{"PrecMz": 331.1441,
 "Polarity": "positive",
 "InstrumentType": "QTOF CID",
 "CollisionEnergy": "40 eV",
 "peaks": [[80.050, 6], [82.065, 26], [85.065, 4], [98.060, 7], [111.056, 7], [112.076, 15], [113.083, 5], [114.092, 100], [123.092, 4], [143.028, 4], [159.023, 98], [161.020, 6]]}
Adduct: [M+H]+
Formula: C13H22N4O4S
Fragments: 143.028 C5H7N2OS+, 114.092 C6H12NO+, 112.076 C6H10NO+, 111.056 C5H7N2O+, 98.060 C5H8NO+, 85.065 C5H9O+, 82.065 C5H8N+, 80.050 C5H6N+
Rdbe: 5
Smiles: CCn1cc(S(=O)(=O)N2CCCC2(COC)C(=O)NC)cn1
